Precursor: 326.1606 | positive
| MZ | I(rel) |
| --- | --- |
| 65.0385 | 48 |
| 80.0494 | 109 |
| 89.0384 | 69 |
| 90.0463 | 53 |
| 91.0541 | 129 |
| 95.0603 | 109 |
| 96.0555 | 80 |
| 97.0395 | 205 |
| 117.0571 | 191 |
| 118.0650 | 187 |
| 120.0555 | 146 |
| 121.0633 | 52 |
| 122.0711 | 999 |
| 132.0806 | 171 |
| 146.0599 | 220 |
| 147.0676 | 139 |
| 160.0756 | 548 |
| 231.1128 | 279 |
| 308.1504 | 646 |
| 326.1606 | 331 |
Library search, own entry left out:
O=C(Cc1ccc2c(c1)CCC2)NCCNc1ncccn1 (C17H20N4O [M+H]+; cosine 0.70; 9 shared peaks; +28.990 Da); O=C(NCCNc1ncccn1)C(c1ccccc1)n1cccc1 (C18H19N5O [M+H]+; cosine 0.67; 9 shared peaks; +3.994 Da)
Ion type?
[M+H]+
Formula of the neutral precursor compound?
C17H19N5O2
Formula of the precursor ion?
C17H20N5O2+
MS2 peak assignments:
308.1504 C17H18N5O+, 160.0756 C10H10NO+, 122.0711 C6H8N3+
Give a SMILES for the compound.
Cn1ccc2c(OCC(=O)NCCNc3ncccn3)cccc21
MS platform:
Orbitrap ID-X, MSn scans merged into one pseudo-MS2
Energy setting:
stepped or merged NCE 20/30/40/60
